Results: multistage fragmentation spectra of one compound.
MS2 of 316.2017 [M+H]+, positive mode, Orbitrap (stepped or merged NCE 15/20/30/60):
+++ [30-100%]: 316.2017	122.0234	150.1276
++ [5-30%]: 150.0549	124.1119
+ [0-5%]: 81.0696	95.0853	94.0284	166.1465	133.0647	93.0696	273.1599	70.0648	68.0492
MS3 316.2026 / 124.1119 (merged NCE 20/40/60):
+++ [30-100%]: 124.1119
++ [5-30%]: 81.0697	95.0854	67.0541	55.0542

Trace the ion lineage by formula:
C18H26N3O2+, minus C10H12N2O2 gives C8H14N+
Formula: C18H25N3O2
Smiles: CCOc1ccc(C(=O)N2CC(N3CC4CCCC4C3)C2)cn1
